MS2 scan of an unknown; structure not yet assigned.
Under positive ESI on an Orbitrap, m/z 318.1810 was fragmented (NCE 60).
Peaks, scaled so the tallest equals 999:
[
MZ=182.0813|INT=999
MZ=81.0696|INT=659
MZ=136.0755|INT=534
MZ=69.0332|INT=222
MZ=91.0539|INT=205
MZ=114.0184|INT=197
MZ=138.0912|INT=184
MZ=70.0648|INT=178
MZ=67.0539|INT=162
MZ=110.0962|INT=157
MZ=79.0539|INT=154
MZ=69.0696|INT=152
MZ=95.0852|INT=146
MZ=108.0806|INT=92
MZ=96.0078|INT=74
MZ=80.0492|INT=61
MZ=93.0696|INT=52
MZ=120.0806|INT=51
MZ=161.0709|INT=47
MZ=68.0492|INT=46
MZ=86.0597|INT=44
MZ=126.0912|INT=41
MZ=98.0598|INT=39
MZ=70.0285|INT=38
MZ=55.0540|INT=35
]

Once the [M+H]+ adduct is accounted for, M = 318.1810 - 1.0073 = 317.1737 Da.
For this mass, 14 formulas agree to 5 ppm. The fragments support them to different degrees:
C17H23N3O3 -0.7 ppm, 100%
C11H24N7O2P +2.6 ppm, 73%
C10H23N9OS -2.8 ppm, 93%
C10H20FN9O2 +4.2 ppm, 73%
C14H24FN3O4 -4.3 ppm, 99%
Candidate C17H23N3O3 preferred (-0.7 ppm, RDBE 8); candidates such as C14H24FN3O4 achieve the same coverage only with more heteroatom kinds.
Annotated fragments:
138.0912 C8H12NO+, loss of C9H12N2O2
136.0755 C8H10NO+, loss of C9H14N2O2
110.0962 C7H12N+, loss of C10H12N2O3
91.0539 C7H7+, loss of C10H17N3O3
81.0696 C6H9+, loss of C11H15N3O3
79.0539 C6H7+, loss of C11H17N3O3
70.0648 C4H8N+, loss of C13H16N2O3; pyrrolinium (proline/pyrrolidine immonium)
69.0332 C4H5O+, loss of C13H19N3O2
67.0539 C5H7+, loss of C12H17N3O3
Cleavage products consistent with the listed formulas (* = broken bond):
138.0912 *c1coc(C2CCCC2)n1
136.0755 *c1coc(C2CCCC2)n1
70.0648 *C1CCN(*)C1
69.0332 *CCCC(*)=O
Confirmed: O=C(c1coc(C2CCCC2)n1)N1CCC(N2CCCC2=O)C1 (C17H23N3O3).
